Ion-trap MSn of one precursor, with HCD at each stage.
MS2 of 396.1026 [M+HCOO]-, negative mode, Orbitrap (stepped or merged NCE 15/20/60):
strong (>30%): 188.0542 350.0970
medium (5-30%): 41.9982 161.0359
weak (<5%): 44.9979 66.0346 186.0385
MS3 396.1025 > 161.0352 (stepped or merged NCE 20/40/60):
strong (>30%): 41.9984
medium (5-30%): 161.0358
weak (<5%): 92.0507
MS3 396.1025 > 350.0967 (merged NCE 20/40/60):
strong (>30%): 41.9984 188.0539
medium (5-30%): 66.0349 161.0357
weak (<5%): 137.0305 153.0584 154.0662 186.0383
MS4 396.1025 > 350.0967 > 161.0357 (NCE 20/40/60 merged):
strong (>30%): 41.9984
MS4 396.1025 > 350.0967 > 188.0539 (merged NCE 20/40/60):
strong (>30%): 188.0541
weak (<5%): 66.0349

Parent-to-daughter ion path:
C20H18N3O4S- -(C12H13NO2S)-> C8H5N2O2-
C20H18N3O4S- -(CH2O2)-> C19H16N3O2S- -(C11H11NS)-> C8H5N2O2-
C20H18N3O4S- -(CH2O2)-> C19H16N3O2S- -(C8H6N2O2)-> C11H10NS-
Formula: C19H17N3O2S
Smiles: NC(=O)c1cccc(NC(=O)c2c(-n3cccc3)sc3c2CCC3)c1
